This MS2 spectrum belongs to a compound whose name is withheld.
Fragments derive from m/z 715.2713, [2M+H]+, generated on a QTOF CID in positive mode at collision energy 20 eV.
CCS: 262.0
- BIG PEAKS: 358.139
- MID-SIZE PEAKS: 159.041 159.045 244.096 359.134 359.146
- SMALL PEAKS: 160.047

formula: C18H19N3O5
smiles: COCc1nc(C2COCCN2C(=O)c2c(C)oc3ccccc23)no1
name: 3-[5-(methoxymethyl)-1,2,4-oxadiazol-3-yl]-4-(2-methyl-1-benzofuran-3-carbonyl)morpholine
